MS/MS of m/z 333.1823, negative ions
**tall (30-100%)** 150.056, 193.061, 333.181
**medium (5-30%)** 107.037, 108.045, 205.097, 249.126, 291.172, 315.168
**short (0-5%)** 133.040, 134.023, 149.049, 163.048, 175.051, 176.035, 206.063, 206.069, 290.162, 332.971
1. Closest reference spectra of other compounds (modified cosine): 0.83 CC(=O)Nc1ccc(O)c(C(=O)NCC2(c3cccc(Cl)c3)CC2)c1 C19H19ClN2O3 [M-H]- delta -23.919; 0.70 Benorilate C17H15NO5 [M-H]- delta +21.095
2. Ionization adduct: [M-H]-
3. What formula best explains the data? C18H26N2O4
4. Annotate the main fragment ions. 291.172 C16H23N2O3-, 249.126 C13H17N2O3-, 193.061 C9H9N2O3-, 150.056 C8H8NO2-, 108.045 C6H6NO-
5. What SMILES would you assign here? CC(=O)Nc1ccc(O)c(C(=O)NCC(C)(C)C2(O)CCCC2)c1
6. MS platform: Bruker timsTOF Pro 2
7. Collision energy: 40 eV
8. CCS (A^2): 189.3
